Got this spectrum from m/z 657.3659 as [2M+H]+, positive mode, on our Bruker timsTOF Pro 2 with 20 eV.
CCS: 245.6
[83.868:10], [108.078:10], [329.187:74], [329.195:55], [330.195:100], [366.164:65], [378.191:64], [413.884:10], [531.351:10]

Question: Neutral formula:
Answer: C19H24N2O3
Question: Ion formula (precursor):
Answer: C38H49N4O6+
Question: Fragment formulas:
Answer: 329.187 C19H25N2O3+
